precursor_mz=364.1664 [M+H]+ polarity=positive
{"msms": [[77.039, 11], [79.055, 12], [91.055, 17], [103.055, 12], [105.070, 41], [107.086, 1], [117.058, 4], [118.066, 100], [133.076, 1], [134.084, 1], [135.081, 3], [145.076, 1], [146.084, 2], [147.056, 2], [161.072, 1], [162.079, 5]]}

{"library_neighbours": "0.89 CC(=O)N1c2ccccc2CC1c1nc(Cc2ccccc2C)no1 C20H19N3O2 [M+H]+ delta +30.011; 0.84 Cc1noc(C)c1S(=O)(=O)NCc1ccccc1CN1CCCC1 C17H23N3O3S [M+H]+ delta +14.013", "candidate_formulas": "C15H26ClF4NO2 (+0.8 ppm), C10H26FN5O6S (+0.9 ppm), C21H21N3O3 (+2.3 ppm), C11H22ClF4N7 (+8.2 ppm); 68 CHNOPSFCl formulas within 10 ppm", "formula": "C21H21N3O3", "fragments": "118.066 C8H8N+, 105.070 C8H9+, 91.055 C7H7+", "diagnostic_ions": "91.055 = benzyl/tropylium; 77.039 = phenyl", "smiles": "COc1ccc(C)cc1Cc1noc(C2Cc3ccccc3N2C(C)=O)n1", "instrument": "Bruker timsTOF Pro 2", "collision_energy": "60 eV", "ccs": "184.7"}
